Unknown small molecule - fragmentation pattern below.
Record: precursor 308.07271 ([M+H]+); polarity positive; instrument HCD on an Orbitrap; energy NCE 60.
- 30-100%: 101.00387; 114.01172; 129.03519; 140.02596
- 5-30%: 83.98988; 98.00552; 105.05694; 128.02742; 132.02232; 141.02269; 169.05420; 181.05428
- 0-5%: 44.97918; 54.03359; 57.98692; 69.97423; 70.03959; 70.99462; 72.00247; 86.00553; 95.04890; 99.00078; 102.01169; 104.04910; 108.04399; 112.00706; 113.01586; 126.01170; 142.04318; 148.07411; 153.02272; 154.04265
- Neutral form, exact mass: 307.0658
- Which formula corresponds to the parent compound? C13H14ClN5S
- What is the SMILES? c1(CNc2ccc(Cl)cc2)nnc(SCC#N)n1CC
